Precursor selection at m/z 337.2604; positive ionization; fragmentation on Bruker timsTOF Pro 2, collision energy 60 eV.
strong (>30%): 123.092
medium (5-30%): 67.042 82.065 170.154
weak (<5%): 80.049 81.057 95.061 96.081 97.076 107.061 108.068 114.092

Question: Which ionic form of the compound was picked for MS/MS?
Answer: [M+H]+
Question: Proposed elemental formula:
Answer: C18H32N4O2
Question: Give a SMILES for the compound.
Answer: Cc1nn(C)cc1C(C)NC(=O)C(C(C)C)N1CC(C)OC(C)C1
